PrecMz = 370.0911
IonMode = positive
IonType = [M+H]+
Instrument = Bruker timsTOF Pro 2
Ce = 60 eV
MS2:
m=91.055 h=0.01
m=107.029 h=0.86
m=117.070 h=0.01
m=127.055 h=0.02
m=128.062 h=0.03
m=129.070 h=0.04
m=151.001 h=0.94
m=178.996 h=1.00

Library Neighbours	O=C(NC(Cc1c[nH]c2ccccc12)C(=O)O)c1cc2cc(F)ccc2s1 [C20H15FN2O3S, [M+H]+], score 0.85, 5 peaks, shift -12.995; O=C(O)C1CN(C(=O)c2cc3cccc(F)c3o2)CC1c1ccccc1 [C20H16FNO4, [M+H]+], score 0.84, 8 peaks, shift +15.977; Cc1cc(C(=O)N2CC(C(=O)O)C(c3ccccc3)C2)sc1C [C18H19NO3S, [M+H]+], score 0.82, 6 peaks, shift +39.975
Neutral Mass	369.0835
Formula	C20H16FNO3S
Fragments	178.996 C9H4FOS+; 151.001 C8H4FS+; 129.070 C10H9+; 128.062 C10H8+
Rdbe	13
Groups	carboxylic acid, amide, benzene ring, pyrrolidine, thiophene, aryl fluoride
Smiles	O=C(O)C1CN(C(=O)c2cc3cc(F)ccc3s2)CC1c1ccccc1
